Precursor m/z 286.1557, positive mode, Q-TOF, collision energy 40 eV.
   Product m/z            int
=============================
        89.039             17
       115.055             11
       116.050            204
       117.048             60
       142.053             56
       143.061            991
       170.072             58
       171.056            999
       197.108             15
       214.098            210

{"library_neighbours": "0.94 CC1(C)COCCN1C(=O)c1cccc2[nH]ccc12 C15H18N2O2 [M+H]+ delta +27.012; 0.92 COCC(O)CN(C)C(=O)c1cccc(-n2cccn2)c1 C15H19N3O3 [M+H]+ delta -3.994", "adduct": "[M+H]+", "neutral_mass": "285.1477", "formula": "C16H19N3O2", "precursor_ion": "C16H20N3O2+", "fragments": "214.098 C12H12N3O+; 171.056 C10H7N2O+; 170.072 C10H8N3+; 143.061 C9H7N2+; 142.053 C9H6N2+; 116.050 C8H6N+", "smiles": "CC1(C)COCCN1C(=O)c1cccc(-n2cccn2)c1", "name": "3,3-dimethyl-4-[3-(1H-pyrazol-1-yl)benzoyl]morpholine"}
